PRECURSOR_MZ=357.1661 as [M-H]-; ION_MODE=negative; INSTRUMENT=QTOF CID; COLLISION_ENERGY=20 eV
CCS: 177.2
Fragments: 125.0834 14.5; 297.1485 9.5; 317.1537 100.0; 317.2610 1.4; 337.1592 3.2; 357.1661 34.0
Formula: C15H21F3N6O
Precursor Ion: C15H20F3N6O-
Neutral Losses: FH (hydrogen fluoride) to 337.1592
Smiles: Cc1nc(CCNC(=O)C(C)c2c(C)nn(CC(F)(F)F)c2C)n[nH]1
